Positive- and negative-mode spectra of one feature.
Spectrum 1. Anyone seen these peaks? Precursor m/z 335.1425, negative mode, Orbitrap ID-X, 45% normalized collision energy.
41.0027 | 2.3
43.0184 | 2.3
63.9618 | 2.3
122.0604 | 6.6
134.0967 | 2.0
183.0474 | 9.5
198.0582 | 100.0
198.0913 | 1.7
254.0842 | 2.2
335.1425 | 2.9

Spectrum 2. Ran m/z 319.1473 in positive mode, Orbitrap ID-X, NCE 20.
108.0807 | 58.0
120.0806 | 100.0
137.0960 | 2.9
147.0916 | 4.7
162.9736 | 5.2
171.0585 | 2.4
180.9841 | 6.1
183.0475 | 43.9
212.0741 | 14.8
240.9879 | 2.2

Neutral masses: 336.1498 from 335.1425 as [M-H]-, 336.1506 from 319.1473 as [M+H-H2O]+.
{"formula": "C17H24N2O3S", "fragments": "from the [M+H-H2O]+ precursor, 212.0741 C10H14NO2S+; 183.0475 C9H11O2S+; 120.0806 C8H10N+; 108.0807 C7H10N+", "smiles": "Cc1cc(C)c(S(=O)(=O)NCCC(O)c2cccn2C)cc1C"}
